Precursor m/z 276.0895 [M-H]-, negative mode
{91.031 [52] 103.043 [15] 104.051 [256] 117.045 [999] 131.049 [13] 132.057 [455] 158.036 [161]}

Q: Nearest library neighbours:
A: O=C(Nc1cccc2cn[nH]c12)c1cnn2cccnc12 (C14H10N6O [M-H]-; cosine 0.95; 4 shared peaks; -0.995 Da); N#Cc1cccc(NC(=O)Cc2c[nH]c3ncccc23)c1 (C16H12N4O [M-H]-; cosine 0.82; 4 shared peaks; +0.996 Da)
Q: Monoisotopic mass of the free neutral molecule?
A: 277.0964
Q: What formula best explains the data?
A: C15H11N5O
Q: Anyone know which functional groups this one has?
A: amide; benzene ring; pyridine; pyrazole
Q: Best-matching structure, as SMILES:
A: O=C(Nc1ccc2c[nH]nc2c1)c1cnn2ccccc12
Q: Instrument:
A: Bruker timsTOF Pro 2
Q: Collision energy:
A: 40 eV
Q: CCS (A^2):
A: 165.3
